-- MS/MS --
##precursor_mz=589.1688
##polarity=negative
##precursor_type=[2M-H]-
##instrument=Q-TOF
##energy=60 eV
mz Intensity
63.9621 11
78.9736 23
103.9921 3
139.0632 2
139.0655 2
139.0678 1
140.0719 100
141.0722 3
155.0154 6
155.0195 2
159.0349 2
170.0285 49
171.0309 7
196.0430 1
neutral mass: 295.0878
formula: C14H17NO4S
groups: carboxylic acid, sulfonamide, benzene ring
smiles: O=S(=O)(Cc1ccccc1)NC1CC1C1CC1C(=O)O
name: (1RS,1'RS&,2RS,2'RS&)-2'-(phenylmethanesulfonamido)-[1,1'-bi(cyclopropane)]-2-carboxylic acid
